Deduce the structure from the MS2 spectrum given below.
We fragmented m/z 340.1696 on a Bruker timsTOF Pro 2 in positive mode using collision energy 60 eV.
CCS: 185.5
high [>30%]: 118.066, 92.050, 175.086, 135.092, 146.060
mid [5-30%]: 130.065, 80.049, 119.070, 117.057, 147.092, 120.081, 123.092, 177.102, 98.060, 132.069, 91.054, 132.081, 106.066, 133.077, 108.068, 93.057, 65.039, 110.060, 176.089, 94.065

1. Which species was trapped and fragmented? [M+H]+
2. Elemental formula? C16H25N3O3S
3. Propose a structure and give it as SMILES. CN1C(=O)CC(CNS(=O)(=O)CC(C)(C)C)C1c1cccnc1
